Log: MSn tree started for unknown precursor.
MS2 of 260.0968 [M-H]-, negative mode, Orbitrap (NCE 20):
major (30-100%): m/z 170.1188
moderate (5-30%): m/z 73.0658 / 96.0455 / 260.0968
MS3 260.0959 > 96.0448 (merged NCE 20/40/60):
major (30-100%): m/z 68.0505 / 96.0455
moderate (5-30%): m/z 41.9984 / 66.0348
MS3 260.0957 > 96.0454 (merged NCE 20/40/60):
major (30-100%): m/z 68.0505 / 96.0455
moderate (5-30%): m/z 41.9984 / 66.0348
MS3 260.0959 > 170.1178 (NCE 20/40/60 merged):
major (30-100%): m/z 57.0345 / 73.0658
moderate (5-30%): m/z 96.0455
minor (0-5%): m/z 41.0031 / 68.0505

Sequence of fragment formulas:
C11H18NO4S- -(C6H12O3S)-> C5H6NO-
C11H18NO4S- -(C6H12O3S)-> C5H6NO-
C11H18NO4S- -(C2H2O2S)-> C9H16NO2-
So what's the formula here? C11H19NO4S
Likely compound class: Carboxylic acids and derivatives
Identify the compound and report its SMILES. CC(C)(C)OC(=O)N1CSC(C)(C)C1C(=O)O
